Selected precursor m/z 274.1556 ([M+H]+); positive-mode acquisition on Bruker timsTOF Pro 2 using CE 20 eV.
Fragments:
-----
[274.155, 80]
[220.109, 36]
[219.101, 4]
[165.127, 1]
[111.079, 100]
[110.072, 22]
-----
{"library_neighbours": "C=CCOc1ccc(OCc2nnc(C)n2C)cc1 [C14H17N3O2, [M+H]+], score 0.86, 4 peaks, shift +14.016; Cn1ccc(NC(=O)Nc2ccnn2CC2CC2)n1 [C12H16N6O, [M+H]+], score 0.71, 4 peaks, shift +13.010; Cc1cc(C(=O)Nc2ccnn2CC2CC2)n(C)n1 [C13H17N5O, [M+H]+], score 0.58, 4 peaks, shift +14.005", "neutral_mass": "273.1477", "candidate_formulas": "C10H22F3N3S (-1.2 ppm), C15H19N3O2 (+2.2 ppm), C13H24NO3P (-3.9 ppm), C12H23ClF3N (+4.4 ppm), C10H19F4N3O (+7.0 ppm); 12 CHNOPSFCl formulas within 10 ppm", "formula": "C15H19N3O2", "smiles": "Cc1nnc(COc2ccc(OCC3CC3)cc2)n1C"}
